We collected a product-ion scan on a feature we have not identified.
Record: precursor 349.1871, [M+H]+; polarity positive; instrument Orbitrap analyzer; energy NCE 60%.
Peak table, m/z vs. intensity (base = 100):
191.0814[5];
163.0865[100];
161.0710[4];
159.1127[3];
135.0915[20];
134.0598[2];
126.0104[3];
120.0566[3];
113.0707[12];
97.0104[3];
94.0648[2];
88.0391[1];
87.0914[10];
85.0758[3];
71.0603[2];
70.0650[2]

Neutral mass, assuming [M+H]+: 349.1871 - 1.0073 = 348.1798 Da.
We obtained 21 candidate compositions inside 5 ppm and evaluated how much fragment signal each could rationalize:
C17H24N4O4 +0.2 ppm, 98%
C10H24N10O2S -1.8 ppm, 94%
C11H25N8O3P +3.2 ppm, 93%
C10H21FN10O3 +4.6 ppm, 92%
Fragment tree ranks C17H24N4O4 first (+0.2 ppm, RDBE 8).
Breaking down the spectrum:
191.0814 C10H11N2O2+, loss of C7H14N2O2
163.0865 C9H11N2O+, loss of C8H14N2O3
161.0710 C9H9N2O+, loss of C8H16N2O3
159.1127 C7H15N2O2+, loss of C10H10N2O2
135.0915 C8H11N2+, loss of C9H14N2O4
113.0707 C5H9N2O+, loss of C12H16N2O3
87.0914 C4H11N2+, loss of C13H14N2O4
Explained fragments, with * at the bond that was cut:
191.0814 *C(=O)C1CCc2nn(C)c(=O)cc2C1
163.0865 *C1CCc2nn(C)c(=O)cc2C1
161.0710 *C1CCc2nn(C)c(=O)cc2C1
159.1127 *N1CCN(C(=O)OCC)CC1
Confirmed: CCOC(=O)N1CCN(C(=O)C2CCc3nn(C)c(=O)cc3C2)CC1 (C17H24N4O4).
